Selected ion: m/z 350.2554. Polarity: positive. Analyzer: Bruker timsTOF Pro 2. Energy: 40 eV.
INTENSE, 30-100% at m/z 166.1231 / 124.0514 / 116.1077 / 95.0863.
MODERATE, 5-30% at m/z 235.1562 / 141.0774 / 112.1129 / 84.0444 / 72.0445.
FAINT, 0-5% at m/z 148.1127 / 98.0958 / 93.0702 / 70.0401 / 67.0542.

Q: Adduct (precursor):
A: [M+H]+
Q: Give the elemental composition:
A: C18H31N5O2
Q: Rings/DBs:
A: 6
Q: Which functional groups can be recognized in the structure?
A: amide; tertiary amine; morpholine
Q: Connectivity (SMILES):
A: CC1(C)CN(C2(CNC(=O)CCn3cncn3)CCCCC2)CCO1
